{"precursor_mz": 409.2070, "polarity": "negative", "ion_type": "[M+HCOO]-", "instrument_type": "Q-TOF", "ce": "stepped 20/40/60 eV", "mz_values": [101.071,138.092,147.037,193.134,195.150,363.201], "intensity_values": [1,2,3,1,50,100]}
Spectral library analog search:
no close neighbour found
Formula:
C16H27F3N4O2
Putative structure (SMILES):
CC(=O)N1CCN(C(=O)NC(CCN)C(F)(F)F)CC12CCCCC2
